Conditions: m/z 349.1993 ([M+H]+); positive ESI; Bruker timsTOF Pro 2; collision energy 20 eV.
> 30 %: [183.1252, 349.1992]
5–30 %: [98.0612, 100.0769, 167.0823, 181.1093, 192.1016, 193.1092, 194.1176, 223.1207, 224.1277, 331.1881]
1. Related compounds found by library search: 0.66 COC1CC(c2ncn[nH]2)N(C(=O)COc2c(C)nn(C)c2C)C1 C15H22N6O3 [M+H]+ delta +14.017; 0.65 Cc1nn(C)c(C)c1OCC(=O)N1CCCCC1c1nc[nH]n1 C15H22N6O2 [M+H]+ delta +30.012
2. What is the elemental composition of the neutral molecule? C16H24N6O3
3. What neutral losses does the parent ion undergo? H2O (water) to 331.1881
4. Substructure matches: amide, methoxy, pyrrolidine, pyrazole
5. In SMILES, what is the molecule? COC1CC(c2nc(C)n[nH]2)N(C(=O)COc2c(C)nn(C)c2C)C1
